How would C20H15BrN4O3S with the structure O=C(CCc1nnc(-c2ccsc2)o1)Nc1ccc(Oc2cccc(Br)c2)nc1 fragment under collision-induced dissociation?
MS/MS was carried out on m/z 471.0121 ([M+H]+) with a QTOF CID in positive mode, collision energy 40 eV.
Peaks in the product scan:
>30%: 136.022 207.023 | 5-30%: 110.989 137.018 [C6H5N2S+] 165.013 [C7H5N2OS+] | <5%: 109.011 179.029 [C8H7N2OS+] 266.995
CCS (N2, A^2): 213.4
